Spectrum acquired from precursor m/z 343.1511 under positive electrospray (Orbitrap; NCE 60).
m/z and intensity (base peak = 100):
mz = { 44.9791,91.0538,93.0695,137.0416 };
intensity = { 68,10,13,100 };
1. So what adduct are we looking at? [M+H]+
2. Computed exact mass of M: 342.1436
3. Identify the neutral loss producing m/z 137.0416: C8H18N2O2S
4. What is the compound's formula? C16H26N2O2S2
5. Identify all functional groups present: tertiary amine, sulfonamide, thioether, benzene ring, piperidine
6. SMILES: CCS(=O)(=O)NCC1CCN(Cc2ccccc2SC)CC1
